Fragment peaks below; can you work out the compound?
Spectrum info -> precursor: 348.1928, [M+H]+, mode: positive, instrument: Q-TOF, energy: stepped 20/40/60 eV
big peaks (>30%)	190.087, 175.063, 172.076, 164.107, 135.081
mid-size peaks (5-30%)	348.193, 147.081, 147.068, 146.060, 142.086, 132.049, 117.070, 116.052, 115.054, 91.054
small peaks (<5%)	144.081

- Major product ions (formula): 190.087 C11H12NO2+, 175.063 C10H9NO2+, 172.076 C11H10NO+, 164.107 C10H14NO+, 135.081 C9H11O+
- Proposed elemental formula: C18H25N3O4
- Compute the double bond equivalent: 8
- Structural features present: methoxy, urea, carbamate, benzene ring, piperidine
- Annotation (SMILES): C1CC(NC(=O)N2CCc3ccc(OC)cc3C2)CCN1C(=O)OC
